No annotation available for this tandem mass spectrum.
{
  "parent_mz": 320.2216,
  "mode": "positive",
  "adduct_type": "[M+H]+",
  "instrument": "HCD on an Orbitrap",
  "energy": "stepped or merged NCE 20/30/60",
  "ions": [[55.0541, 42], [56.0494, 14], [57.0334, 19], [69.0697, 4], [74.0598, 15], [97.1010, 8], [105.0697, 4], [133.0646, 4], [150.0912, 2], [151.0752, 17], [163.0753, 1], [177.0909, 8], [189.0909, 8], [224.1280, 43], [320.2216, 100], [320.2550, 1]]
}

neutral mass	319.2147
precursor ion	C19H30NO3+
fragments	224.1280 C12H18NO3+; 177.0909 C11H13O2+; 151.0752 C9H11O2+; 97.1010 C7H13+; 74.0598 C3H8NO+; 57.0334 C3H5O+; 56.0494 C3H6N+; 55.0541 C4H7+
formula	C19H29NO3
rdbe	6
smiles	CCC(=O)c1ccc(OCC(O)CNC2CCCCCC2)cc1
